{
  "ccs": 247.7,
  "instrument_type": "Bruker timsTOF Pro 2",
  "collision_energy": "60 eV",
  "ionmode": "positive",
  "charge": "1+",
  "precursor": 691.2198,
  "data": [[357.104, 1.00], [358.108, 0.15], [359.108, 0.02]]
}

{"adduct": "[2M+Na]+", "formula": "C17H19FN2O2S", "precursor_ion": "C34H38F2N4NaO4S2+"}
